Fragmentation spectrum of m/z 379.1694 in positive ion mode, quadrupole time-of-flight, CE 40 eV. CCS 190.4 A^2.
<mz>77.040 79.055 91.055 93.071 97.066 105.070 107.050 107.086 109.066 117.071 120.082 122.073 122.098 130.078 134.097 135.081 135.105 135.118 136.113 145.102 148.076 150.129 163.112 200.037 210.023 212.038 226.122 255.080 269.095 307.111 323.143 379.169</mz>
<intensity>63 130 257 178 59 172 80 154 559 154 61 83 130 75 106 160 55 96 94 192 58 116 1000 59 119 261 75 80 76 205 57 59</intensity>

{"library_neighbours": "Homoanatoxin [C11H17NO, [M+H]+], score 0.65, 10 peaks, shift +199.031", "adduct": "[M+H]+", "neutral_mass": "378.1613", "candidate_formulas": "C19H26N2O4S (+2.1 ppm), C21H27ClO4 (+6.2 ppm), C17H25F3N2O2S (+8.6 ppm); 94 CHNOPSFCl formulas within 10 ppm", "formula": "C19H26N2O4S", "precursor_ion": "C19H27N2O4S+", "fragments": "307.111 C15H19N2O3S+; 212.038 C9H10NO3S+; 163.112 C11H15O+; 145.102 C11H13+; 109.066 C7H9O+; 105.070 C8H9+; 93.071 C7H9+; 91.055 C7H7+", "smiles": "CCc1ccc(C2CCCCN2CCOc2ccc(S(N)(=O)=O)cc2)o1", "name": "4-{2-[2-(5-ethylfuran-2-yl)piperidin-1-yl]ethoxy}benzene-1-sulfonamide"}
